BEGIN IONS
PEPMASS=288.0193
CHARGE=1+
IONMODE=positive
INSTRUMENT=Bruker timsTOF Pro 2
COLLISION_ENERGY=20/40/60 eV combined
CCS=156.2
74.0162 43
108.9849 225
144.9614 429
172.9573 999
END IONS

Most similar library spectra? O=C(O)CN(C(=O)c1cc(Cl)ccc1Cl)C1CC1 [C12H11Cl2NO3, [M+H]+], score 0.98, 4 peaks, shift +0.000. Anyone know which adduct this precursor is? [M+H]+. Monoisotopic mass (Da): 287.0116. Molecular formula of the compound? C12H11Cl2NO3. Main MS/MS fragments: 172.9573 C7H3Cl2O+, 144.9614 C6H3Cl2+, 108.9849 C6H2Cl+, 74.0162 C6H2+. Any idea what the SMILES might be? O=C(O)CN(C(=O)c1cccc(Cl)c1Cl)C1CC1. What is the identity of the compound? 2-[N-cyclopropyl-1-(2,3-dichlorophenyl)formamido]acetic acid.
